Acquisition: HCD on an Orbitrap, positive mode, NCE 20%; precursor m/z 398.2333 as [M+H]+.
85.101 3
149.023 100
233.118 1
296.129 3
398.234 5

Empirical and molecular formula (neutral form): C24H31NO4
Best-matching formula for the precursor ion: C24H32NO4+
What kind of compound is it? Benzophenones
What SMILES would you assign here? CCCCCCOC(=O)c1ccccc1C(=O)c1ccc(N(CC)CC)cc1O
Proper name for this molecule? Diethylamino hydroxybenzoyl hexyl benzoate
